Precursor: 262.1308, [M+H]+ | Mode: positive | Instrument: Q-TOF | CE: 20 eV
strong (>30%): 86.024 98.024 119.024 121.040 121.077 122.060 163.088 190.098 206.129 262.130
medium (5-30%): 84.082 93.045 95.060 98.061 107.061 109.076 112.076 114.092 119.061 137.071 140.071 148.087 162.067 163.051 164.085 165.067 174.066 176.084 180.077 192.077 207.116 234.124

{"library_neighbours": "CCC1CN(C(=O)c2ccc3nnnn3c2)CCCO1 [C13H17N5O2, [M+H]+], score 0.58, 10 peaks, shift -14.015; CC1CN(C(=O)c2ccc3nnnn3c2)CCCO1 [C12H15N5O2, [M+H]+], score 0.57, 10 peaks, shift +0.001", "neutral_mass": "261.1226", "formula": "C12H15N5O2", "fragments": "122.060 C7H8NO+; 98.024 C4H4NO2+; 86.024 C3H4NO2+", "rdbe": "8", "smiles": "CCC1CN(C(=O)c2ccc3nnnn3c2)CCO1"}
